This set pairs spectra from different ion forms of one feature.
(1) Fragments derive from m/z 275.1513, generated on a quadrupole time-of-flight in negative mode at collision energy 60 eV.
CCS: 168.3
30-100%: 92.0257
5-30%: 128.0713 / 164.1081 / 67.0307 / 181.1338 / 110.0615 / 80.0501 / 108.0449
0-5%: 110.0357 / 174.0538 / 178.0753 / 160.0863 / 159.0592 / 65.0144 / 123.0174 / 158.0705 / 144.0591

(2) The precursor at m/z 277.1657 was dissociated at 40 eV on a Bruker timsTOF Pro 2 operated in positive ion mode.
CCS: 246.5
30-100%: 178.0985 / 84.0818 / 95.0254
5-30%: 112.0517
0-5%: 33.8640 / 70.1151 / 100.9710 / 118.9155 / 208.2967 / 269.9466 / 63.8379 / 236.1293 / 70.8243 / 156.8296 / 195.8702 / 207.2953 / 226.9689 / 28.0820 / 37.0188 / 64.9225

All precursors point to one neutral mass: 276.1586 from 275.1513 as [M-H]-; 276.1584 from 277.1657 as [M+H]+.
State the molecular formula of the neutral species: C14H20N4O2. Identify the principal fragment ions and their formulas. from the [M-H]- precursor, 181.1338 C10H17N2O-, 164.1081 C10H14NO-, 110.0615 C6H8NO-, 92.0257 C4H2N3-, 67.0307 C3H3N2-. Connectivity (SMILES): O=C(NC1(C(=O)NCC2CC2)CCCC1)c1cc[nH]n1.
